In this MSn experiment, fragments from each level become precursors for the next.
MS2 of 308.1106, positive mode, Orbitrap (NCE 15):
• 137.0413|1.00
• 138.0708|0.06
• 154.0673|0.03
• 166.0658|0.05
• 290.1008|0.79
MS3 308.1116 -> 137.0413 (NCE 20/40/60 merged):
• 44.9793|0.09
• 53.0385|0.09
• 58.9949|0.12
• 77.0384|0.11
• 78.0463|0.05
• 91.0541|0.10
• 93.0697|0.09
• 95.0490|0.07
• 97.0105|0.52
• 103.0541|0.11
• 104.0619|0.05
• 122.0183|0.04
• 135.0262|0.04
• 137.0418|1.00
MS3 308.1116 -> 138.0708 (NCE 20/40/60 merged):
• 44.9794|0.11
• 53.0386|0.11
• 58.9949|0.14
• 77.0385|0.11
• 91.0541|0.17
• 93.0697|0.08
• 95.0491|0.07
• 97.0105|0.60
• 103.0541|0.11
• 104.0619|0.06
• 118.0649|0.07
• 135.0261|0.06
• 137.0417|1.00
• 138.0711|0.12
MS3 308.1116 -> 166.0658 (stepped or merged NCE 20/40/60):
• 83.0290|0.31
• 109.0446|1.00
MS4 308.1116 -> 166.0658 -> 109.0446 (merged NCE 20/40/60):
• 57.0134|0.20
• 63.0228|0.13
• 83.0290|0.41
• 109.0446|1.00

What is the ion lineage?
C16H19FNO2S+ -(C8H10FNO2)-> C8H9S+
C16H19FNO2S+ -(C8H10O2S)-> C8H9FN+
C16H19FNO2S+ -(C7H10OS)-> C9H9FNO+ -(C2H3NO)-> C7H6F+
adduct	[M+H]+
formula	C16H18FNO2S
smiles	CC(O)(CNC(=O)Cc1ccc(F)cc1)Cc1ccsc1
name	2-(4-fluorophenyl)-N-{2-hydroxy-2-[(thiophen-3-yl)methyl]propyl}acetamide
